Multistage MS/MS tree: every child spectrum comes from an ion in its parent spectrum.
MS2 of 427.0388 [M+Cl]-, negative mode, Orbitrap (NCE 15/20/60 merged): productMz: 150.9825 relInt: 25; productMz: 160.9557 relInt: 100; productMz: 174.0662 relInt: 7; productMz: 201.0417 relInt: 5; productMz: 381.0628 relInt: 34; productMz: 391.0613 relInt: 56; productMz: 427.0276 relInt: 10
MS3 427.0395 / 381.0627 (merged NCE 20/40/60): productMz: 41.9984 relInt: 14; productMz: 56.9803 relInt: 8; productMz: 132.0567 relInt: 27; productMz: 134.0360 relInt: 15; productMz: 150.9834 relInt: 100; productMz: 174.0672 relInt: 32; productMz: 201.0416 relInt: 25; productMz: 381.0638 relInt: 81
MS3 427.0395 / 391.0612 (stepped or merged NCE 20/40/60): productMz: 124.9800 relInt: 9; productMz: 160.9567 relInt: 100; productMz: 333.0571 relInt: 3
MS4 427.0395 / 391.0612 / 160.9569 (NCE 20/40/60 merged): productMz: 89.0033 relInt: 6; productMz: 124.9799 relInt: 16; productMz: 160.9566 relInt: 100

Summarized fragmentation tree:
C19H18Cl3N2O3-, minus ClH gives C19H17Cl2N2O3-, minus C13H14N2O2 gives C6H3Cl2O-
formula: C19H18Cl2N2O3
smiles: O=C1CCCCN1c1cccc(NC(=O)COc2ccc(Cl)cc2Cl)c1
